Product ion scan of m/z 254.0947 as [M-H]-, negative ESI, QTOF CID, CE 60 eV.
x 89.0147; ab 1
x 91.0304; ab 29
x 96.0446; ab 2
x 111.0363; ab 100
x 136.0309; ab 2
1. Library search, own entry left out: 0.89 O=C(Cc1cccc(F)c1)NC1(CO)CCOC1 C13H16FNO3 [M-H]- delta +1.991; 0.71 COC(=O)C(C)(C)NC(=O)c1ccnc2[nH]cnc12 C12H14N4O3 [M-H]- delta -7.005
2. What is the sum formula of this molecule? C11H14FN3O3
3. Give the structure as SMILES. O=C(Nc1ccncc1F)N1CCOCC1CO
